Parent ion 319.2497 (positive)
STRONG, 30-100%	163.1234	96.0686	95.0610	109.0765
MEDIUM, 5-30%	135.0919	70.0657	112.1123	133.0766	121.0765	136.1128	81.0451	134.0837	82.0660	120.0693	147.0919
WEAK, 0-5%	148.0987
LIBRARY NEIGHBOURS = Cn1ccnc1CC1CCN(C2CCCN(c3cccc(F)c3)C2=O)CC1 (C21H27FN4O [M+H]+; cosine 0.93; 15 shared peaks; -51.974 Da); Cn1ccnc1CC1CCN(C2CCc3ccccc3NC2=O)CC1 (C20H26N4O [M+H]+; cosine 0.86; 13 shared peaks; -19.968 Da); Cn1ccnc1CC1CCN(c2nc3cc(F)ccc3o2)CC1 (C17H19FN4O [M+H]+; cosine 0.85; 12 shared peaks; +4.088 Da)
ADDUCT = [M+H]+
NEUTRAL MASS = 318.2420
FORMULA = C18H30N4O
SMILES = CC(C)N1CCCC(N2CCC(Cc3nccn3C)CC2)C1=O
NAME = 4-[(1-methyl-1H-imidazol-2-yl)methyl]-1'-(propan-2-yl)-[1,3'-bipiperidin]-2'-one
INSTRUMENT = Bruker timsTOF Pro 2
COLLISION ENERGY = 60 eV
CCS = 175.9
